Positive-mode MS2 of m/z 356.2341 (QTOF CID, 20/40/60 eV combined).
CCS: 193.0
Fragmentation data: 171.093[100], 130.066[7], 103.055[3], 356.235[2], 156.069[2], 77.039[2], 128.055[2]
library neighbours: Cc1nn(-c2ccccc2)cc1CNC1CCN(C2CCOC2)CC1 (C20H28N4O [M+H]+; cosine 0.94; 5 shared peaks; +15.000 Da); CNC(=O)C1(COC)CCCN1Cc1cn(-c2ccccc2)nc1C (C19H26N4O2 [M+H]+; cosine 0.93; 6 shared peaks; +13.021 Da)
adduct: [M+H]+
formula: C21H29N3O2
precursor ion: C21H30N3O2+
fragments: 171.093 C11H11N2+; 103.055 C8H7+
smiles: Cc1nn(-c2ccccc2)cc1CNCC1CCC2(CCOCC2)C1O
